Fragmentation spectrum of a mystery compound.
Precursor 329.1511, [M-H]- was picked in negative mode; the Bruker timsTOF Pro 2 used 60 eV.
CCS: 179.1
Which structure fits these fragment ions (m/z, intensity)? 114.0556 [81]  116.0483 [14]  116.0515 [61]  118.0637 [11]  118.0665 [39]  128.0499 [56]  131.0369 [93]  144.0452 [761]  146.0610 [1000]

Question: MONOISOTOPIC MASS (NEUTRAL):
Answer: 330.1580
Question: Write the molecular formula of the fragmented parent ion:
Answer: C18H21N2O4-
Question: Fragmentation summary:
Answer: 146.0610 C9H8NO-, 144.0452 C9H6NO-, 128.0499 C9H6N-, 118.0665 C8H8N-, 116.0515 C8H6N-, 114.0556 C5H8NO2-
Question: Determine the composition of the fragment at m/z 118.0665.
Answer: C8H8N-
Question: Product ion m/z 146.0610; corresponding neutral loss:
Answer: C9H13NO3
Question: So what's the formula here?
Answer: C18H22N2O4
Question: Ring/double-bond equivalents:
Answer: 9
Question: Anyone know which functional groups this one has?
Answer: carboxylic acid, amide, lactam, benzene ring, pyrrolidine
Question: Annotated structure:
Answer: O=C(O)C1CCN(C(=O)CCCN2C(=O)CCc3ccccc32)C1
